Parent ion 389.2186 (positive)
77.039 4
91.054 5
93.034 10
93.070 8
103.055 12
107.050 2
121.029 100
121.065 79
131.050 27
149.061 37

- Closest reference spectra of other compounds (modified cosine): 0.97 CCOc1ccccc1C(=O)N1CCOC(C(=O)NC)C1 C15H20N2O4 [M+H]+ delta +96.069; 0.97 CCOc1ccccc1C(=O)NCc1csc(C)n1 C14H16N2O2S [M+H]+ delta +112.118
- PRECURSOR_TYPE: [M+H]+
- Neutral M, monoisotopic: 388.2111
- Formulas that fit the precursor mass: C20H28N4O4 (+0.7 ppm), C17H29FN4O5 (-2.3 ppm), C22H32ClF3 (-8.1 ppm); 67 CHNOPSFCl formulas within 10 ppm
- Suggest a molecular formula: C20H28N4O4
- What's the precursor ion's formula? C20H29N4O4+
- Rings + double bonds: 9
- Structure, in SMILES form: C1CN(C(=O)C2CCCN2C(=O)c2ccccc2OCC)CCN1CC(N)=O
- Which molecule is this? 2-{4-[1-(2-ethoxybenzoyl)pyrrolidine-2-carbonyl]piperazin-1-yl}acetamide
- Which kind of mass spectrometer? Bruker timsTOF Pro 2
- CE: 60 eV
- Collision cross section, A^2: 189.4
